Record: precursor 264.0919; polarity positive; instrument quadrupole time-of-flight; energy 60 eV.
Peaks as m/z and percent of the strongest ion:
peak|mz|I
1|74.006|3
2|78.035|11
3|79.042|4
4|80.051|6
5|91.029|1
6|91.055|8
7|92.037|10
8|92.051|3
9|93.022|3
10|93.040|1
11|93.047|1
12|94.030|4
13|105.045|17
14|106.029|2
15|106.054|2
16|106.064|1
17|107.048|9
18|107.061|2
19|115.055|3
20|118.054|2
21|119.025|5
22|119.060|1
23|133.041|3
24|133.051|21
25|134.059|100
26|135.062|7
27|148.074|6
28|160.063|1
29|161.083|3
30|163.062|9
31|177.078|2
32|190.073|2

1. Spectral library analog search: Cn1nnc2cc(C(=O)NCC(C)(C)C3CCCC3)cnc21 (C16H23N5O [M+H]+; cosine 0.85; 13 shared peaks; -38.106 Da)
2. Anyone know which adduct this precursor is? [M+H]+
3. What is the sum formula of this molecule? C11H13N5OS
4. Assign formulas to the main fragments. 163.062 C7H7N4O+, 133.051 C6H5N4+, 80.051 C5H6N+, 79.042 C5H5N+, 78.035 C5H4N+
5. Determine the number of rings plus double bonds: 8
6. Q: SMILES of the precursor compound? Cn1nnc2cc(C(=O)N3CCSCC3)cnc21
